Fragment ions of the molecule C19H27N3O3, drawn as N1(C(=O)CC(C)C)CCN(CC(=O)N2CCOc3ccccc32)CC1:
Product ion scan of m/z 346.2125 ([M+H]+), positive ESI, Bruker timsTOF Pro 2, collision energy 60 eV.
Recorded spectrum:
154.1238 53 C9H16NO+
128.1077 41 C7H14NO+
99.0924 999 C5H11N2+
85.0649 48 C5H9O+
84.0685 144 C4H8N2+
83.0599 25 C4H7N2+
82.0654 39 C5H8N+
70.0654 367 C4H8N+
Collision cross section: 192.2
